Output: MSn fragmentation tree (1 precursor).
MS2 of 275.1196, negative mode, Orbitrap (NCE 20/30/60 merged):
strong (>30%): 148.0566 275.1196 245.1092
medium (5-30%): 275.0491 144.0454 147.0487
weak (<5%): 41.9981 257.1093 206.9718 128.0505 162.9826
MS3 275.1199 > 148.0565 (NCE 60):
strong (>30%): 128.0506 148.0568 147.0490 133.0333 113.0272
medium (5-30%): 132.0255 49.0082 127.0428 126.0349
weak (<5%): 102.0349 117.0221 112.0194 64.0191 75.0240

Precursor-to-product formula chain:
C15H16FN2O2- -(C6H9NO2)-> C9H7FN-
1. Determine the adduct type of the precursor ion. [M-H]-
2. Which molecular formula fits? C15H17FN2O2
3. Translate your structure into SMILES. Cc1cc(F)cc2[nH]c(C(=O)NC3(CCO)CC3)cc12
